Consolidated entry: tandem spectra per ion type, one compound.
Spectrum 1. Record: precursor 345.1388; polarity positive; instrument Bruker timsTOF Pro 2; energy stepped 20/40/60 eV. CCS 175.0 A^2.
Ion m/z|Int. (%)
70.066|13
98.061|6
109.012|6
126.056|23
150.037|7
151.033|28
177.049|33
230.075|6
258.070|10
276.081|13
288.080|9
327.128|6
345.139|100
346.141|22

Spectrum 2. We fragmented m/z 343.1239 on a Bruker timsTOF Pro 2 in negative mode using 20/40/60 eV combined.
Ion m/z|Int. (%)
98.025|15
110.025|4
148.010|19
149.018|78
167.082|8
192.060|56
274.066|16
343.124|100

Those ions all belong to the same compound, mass 344.1315 from 345.1388 as [M+H]+, 344.1312 from 343.1239 as [M-H]-.
Formula	C17H20N4O2S
Fragments	from the [M+H]+ precursor, 276.081 C13H14N3O2S+, 177.049 C9H9N2S+, 151.033 C7H7N2S+, 126.056 C6H8NO2+, 70.066 C4H8N+
Smiles	c12ccccc1nc(NCCNC(=O)C1CC(=O)N(C3CC3)C1)s2
Name	N-{2-[(1,3-benzothiazol-2-yl)amino]ethyl}-1-cyclopropyl-5-oxopyrrolidine-3-carboxamide
